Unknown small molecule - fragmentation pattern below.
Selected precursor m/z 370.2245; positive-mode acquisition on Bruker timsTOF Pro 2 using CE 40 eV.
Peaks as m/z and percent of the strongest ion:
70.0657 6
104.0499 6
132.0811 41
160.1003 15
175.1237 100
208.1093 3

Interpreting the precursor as [M+H]+ gives M = 370.2245 - 1.0073, i.e. 369.2172 Da.
Taking C20H27N5O2 from the 34 candidates at 10 ppm (+2.0 ppm error, RDBE 10).
Sub-formulas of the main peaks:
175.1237 C11H15N2+, loss of C9H13N3O2
160.1003 C10H12N2+, loss of C10H16N3O2
132.0811 C9H10N+, loss of C11H18N4O2
104.0499 C7H6N+, loss of C13H22N4O2
70.0657 C4H8N+, loss of C16H20N4O2
Explained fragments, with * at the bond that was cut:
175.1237 *CN1CCN(c2ccccc2)CC1
160.1003 *N1CCN(c2ccccc2)CC1
Confirmed: C(CN1CCN(c2ccccc2)CC1)c1nnc2n1CC(C(=O)OC)CC2 (C20H27N5O2).
